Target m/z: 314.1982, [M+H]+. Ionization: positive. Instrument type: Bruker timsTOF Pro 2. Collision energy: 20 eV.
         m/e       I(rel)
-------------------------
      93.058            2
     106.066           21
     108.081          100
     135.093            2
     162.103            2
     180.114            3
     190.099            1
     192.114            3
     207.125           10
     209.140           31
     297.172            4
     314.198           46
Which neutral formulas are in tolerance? C17H23N5O (+2.1 ppm), C9H27N7O3S (+4.2 ppm), C12H29FN3O3P (-6.8 ppm); 17 CHNOPSFCl formulas within 10 ppm
Suggest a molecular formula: C17H23N5O
Notes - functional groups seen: amide, tertiary amine, pyridine, pyrrolidine, pyrazole
SMILES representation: Cc1ncccc1CN1CC(C(N)=O)C(c2cnn(C)c2C)C1
